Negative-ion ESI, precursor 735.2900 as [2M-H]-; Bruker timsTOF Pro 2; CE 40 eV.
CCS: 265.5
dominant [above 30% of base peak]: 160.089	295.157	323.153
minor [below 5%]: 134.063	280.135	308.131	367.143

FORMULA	C19H20N4O4
FRAGMENTS	323.153 C18H19N4O2-; 295.157 C17H19N4O-; 160.089 C9H10N3-; 134.063 C8H8NO-
RDBE	12
SMILES	COc1ccc(C(NC(=O)c2cc(C)nc3c2c(C)nn3C)C(=O)O)cc1
